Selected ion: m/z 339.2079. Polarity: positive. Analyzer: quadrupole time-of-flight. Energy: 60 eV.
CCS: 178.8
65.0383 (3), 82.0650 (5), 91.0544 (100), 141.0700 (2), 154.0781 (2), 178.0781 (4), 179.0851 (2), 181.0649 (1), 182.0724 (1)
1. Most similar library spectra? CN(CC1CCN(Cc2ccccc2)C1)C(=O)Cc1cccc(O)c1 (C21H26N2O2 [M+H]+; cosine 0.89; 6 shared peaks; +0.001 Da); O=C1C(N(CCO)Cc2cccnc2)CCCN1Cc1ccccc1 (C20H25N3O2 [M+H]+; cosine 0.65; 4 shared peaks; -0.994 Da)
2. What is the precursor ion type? [M+H]+
3. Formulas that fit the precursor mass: C21H26N2O2 (+3.5 ppm), C17H32ClFO3 (-5.3 ppm), C16H27ClN6 (+6.1 ppm); 28 CHNOPSFCl formulas within 10 ppm
4. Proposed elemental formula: C21H26N2O2
5. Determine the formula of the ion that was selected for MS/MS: C21H27N2O2+
6. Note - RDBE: 10
7. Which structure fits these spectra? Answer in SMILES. CNC(=O)C1CCN(Cc2ccccc2OCc2ccccc2)CC1
